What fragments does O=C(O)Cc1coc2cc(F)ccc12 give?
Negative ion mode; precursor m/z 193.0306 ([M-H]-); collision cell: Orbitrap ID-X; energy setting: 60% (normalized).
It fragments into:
SMALL (<5%)	49.0080, 119.0296
MEDIUM (5-30%)	51.0235, 75.0234, 148.0324, 149.0401
LARGE (>30%)	101.0391, 129.0339
